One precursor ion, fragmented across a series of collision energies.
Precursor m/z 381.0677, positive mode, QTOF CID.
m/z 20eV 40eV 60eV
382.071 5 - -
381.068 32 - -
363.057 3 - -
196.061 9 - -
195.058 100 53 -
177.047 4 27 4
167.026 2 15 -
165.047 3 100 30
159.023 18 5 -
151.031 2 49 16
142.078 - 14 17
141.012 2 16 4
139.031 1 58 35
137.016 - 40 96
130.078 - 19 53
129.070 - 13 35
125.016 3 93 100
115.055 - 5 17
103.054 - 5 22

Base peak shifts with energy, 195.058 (C11H12ClO+) first, then 125.016 (C7H6Cl+) at the top of the ramp.
Q: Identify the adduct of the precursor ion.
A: [M+H]+
Q: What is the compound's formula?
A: C17H17ClN2O4S
Q: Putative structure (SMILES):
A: O=C(O)c1csc(CNC(=O)C2(c3ccc(Cl)cc3)CCOCC2)n1
Q: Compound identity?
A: 2-({[4-(4-chlorophenyl)oxan-4-yl]formamido}methyl)-1,3-thiazole-4-carboxylic acid
